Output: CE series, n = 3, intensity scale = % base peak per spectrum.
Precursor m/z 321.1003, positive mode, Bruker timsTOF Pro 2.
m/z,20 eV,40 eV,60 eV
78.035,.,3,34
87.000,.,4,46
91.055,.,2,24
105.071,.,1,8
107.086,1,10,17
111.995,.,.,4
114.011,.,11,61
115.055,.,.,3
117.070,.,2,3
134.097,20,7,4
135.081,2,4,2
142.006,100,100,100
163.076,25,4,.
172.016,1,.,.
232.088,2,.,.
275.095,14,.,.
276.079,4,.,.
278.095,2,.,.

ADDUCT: [M+H]+
FRAGMENTS: 275.095 C15H16ClN2O+; 163.076 C10H11O2+; 142.006 C6H5ClNO+; 134.097 C9H12N+; 114.011 C5H5ClN+; 107.086 C8H11+; 91.055 C7H7+; 78.035 C5H4N+
FORMULA: C16H17ClN2O3
NAME: 2-[(4-chloro-1-methyl-1H-pyrrol-2-yl)formamido]-2-(3,5-dimethylphenyl)acetic acid
SMILES: Cc1cc(C)cc(C(NC(=O)c2cc(Cl)cn2C)C(=O)O)c1
